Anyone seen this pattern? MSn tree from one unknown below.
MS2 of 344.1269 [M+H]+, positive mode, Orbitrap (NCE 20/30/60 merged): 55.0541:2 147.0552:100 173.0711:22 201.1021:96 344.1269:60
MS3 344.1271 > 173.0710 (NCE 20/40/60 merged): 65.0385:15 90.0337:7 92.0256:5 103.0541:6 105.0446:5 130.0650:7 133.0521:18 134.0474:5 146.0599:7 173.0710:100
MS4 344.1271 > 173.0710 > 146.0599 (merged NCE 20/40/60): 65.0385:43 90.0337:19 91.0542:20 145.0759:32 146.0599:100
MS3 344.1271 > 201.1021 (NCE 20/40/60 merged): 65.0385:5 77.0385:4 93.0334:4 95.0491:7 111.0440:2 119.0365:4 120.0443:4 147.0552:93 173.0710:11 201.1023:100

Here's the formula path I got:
C17H19ClN5O+ -(C7H10ClN3)-> C10H9N2O+ -(CHN)-> C9H8NO+
C17H19ClN5O+ -(C5H6ClN3)-> C12H13N2O+
Formula	C17H18ClN5O
Smiles	CN(c1ncc(Cl)cn1)C1CCN(c2nc3ccccc3o2)CC1
